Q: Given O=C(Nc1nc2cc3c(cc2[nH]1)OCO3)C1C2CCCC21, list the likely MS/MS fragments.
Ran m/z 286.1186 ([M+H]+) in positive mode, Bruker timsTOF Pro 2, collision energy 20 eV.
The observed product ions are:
over 30%: 178.062	286.120 | 5 to 30%: 109.065	204.041 | up to 5%: 268.109
